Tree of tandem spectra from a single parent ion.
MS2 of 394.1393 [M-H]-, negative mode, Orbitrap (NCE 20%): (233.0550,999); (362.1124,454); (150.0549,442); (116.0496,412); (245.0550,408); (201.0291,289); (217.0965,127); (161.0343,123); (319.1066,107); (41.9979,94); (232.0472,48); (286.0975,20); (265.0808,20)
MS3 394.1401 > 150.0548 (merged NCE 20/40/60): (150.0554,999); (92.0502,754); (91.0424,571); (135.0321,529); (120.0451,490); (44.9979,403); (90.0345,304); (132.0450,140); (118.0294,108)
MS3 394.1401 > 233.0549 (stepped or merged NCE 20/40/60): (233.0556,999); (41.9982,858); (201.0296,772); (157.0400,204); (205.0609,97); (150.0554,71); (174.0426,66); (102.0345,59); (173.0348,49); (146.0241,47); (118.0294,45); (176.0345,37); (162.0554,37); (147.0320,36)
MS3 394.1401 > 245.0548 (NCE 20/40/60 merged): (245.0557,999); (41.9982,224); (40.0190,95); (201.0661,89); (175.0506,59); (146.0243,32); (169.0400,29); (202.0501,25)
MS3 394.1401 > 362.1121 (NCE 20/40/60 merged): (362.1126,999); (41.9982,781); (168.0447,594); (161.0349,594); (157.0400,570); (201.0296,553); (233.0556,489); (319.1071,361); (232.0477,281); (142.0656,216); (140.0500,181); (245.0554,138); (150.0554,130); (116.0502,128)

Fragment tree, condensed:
C21H20N3O5- -(CH4O)-> C20H16N3O4-
Question: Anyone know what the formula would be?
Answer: C21H21N3O5
Question: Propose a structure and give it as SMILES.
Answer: O=C(OC)C(Cc1c[nH]c2ccccc12)NC(=O)Nc1ccccc1C(=O)OC
